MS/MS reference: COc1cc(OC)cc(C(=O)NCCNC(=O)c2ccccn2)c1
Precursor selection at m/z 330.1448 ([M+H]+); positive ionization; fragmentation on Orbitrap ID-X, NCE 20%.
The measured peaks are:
106.0650:3 148.0868:86 149.0708:33 161.0710:2 165.0546:100 207.1128:3 208.0969:21 312.1347:18 330.1449:33
